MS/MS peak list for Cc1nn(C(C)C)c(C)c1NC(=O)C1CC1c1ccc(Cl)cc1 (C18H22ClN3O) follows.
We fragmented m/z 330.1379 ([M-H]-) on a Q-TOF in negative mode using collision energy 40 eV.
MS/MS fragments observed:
109.0648 38
136.0522 100
151.0316 4
162.0667 6
177.0104 33
330.1354 7
